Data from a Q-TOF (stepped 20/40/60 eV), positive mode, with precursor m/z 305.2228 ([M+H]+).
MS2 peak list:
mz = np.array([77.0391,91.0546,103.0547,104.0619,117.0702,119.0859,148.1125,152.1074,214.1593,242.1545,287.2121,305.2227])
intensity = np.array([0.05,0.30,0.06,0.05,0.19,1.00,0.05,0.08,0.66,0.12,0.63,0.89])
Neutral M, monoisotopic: 304.2151. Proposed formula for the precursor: C18H29N2O2+. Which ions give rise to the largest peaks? 287.2121 C18H27N2O+; 214.1593 C15H20N+; 119.0859 C9H11+. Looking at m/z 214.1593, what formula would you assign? C15H20N+. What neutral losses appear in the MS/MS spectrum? H2O (water) to 287.2121. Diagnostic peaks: 91.0546 = benzyl/tropylium; 77.0391 = phenyl. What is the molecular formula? C18H28N2O2. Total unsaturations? 6. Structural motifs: amide; alcohol; tertiary amine; benzene ring; piperidine. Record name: 2-{3-hydroxy-1-[2-(3-methylphenyl)ethyl]piperidin-3-yl}-N,N-dimethylacetamide. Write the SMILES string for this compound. Cc1cccc(CCN2CCCC(O)(CC(=O)N(C)C)C2)c1.
